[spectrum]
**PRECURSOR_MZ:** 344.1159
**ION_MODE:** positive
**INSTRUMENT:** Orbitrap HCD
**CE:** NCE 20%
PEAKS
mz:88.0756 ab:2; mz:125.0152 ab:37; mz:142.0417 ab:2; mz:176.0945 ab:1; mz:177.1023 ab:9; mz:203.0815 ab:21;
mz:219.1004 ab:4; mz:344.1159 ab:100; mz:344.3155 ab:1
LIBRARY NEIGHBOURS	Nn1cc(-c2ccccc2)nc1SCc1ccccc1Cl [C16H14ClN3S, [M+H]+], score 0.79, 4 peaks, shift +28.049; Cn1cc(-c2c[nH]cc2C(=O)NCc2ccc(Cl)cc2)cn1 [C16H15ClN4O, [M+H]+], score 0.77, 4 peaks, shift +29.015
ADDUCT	[M+H]+
FORMULA	C18H18ClN3O2
PRECURSOR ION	C18H19ClN3O2+
DIAGNOSTIC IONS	125.0152 = chlorobenzyl
SMILES	CN1C(=O)CCc2cc(NC(=O)NCc3ccc(Cl)cc3)ccc21
